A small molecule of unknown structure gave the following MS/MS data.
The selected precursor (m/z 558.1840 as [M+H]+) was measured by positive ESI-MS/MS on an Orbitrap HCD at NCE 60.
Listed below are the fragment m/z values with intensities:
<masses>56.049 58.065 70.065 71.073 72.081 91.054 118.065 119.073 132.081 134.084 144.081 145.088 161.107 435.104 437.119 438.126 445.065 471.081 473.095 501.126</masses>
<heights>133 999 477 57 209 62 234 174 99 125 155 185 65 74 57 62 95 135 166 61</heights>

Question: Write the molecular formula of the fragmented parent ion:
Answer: C29H29ClN7OS+
Question: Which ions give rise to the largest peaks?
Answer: 473.095 C24H18ClN6OS+; 145.088 C10H11N+; 144.081 C10H10N+; 119.073 C8H9N+; 118.065 C8H8N+; 72.081 C4H10N+; 70.065 C4H8N+; 58.065 C3H8N+
Question: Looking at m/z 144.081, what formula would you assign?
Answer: C10H10N+
Question: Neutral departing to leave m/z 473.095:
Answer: C5H11N
Question: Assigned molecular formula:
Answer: C29H28ClN7OS
Question: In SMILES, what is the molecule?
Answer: CCn1c(=O)c(-c2ccc(-c3cncs3)cc2Cl)cc2cnc(Nc3ccc(N4CCN(C)CC4)cc3)nc21
